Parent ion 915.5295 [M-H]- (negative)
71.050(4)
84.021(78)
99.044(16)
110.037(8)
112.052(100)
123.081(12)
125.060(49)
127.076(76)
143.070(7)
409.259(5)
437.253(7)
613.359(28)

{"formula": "C47H80O17", "fragments": "127.076 C7H11O2-; 112.052 C6H8O2-; 84.021 C4H4O2-", "np_class": "Polyketides / Polyethers", "smiles": "C1(C)(C2CCC(C)(C3OC(C4OC(C)(O)C(C)CC4C)CC3OC3CC(OC)C(OC)C(C)O3)O2)CCC2(CC(O)C(C)C(C(C)C3OC(O)(CC(=O)O)C(C)C(OC)C3OC)O2)O1", "name": "Maduramicin", "main_genus": "Actinomadura", "instrument": "Orbitrap ID-X", "collision_energy": "NCE 15/20/60 merged"}
